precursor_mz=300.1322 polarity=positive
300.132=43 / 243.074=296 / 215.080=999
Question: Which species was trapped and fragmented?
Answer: [M+H]+
Question: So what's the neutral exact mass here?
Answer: 299.1245
Question: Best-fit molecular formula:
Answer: C14H16F3N3O
Question: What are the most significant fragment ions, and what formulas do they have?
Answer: 243.074 C11H10F3N2O+, 215.080 C10H10F3N2+
Question: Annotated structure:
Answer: c1cc(C(F)(F)F)cnc1N1CCCC1C(=O)NC1CC1
Question: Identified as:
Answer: N-cyclopropyl-1-[5-(trifluoromethyl)pyridin-2-yl]pyrrolidine-2-carboxamide
Question: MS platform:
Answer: Bruker timsTOF Pro 2
Question: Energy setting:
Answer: 20 eV
Question: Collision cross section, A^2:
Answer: 166.5
